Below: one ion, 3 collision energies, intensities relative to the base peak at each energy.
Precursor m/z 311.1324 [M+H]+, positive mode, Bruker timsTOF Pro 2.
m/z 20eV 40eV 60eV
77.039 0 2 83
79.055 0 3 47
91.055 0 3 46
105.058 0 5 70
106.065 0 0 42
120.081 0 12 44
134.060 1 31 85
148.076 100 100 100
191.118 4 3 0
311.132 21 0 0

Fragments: 148.076 C9H10NO+; 134.060 C8H8NO+; 120.081 C8H10N+; 106.065 C7H8N+; 91.055 C7H7+; 79.055 C6H7+; 77.039 C6H5+
Formula: C14H16F2N4O2
Smiles: CC(NC(=O)c1ccc(N(C)C)cc1)c1noc(C(F)F)n1
